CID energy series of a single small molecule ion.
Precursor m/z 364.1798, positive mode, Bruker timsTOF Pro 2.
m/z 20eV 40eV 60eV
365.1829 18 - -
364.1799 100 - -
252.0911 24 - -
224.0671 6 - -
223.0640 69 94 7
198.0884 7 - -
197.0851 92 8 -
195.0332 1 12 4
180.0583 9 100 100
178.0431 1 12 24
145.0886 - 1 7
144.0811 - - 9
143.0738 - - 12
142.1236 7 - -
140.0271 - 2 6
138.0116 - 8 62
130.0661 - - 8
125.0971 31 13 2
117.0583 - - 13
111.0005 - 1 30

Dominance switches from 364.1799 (C19H27ClN3O2+) to 180.0583 (C10H11ClN+) across the collision energy range.
1. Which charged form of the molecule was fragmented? [M+H]+
2. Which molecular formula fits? C19H26ClN3O2
3. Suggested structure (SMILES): C=C(C)C1OCCC1CNC(=O)NC1CCN(c2cccc(Cl)c2)C1
